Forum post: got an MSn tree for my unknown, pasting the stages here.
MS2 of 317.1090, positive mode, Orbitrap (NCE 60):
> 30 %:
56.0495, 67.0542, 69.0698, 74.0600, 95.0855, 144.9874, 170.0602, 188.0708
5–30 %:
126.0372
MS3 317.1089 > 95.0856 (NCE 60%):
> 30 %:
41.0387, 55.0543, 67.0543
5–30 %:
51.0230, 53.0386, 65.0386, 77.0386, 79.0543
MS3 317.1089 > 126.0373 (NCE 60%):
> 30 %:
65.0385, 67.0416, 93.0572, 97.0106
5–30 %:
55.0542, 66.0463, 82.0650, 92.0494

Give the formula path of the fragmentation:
C14H22ClN2O2S+ -(C7H11ClN2O2S)-> C7H11+
C14H22ClN2O2S+ -(C8H14ClNO2)-> C6H8NS+
Q: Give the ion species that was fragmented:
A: [M+H]+
Q: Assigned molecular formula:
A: C14H21ClN2O2S
Q: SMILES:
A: CC1(C)CC(NC(=O)NCCc2ccc(Cl)s2)CCO1
